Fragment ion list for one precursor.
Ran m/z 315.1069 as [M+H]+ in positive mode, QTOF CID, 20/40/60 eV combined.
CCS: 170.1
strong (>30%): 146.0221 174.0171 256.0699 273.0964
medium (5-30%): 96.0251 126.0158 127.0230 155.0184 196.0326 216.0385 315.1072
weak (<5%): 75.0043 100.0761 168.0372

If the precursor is [M+H]+, then M = 315.1069 - 1.0073 = 314.0996 Da.
Mass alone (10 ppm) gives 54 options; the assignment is C13H13F3N4O2, error +1.8 ppm, RDBE 8.
Fragment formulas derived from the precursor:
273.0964 C11H12F3N4O+, loss of ketene (C2H2O)
256.0699 C11H9F3N3O+, loss of C2H5NO
216.0385 C8H5F3N3O+, loss of C5H9NO
146.0221 C6H3F3N+, loss of C7H11N3O2
Cleavage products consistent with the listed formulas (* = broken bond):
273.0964 *NC(C)(C)c1noc(-c2ccc(C(F)(F)F)nc2)n1
256.0699 *C(C)(C)c1noc(-c2ccc(C(F)(F)F)nc2)n1
216.0385 *c1noc(-c2ccc(C(F)(F)F)nc2)n1
146.0221 *c1ccc(C(F)(F)F)nc1
Confirmed: CC(=O)NC(C)(C)c1noc(-c2ccc(C(F)(F)F)nc2)n1 (C13H13F3N4O2).
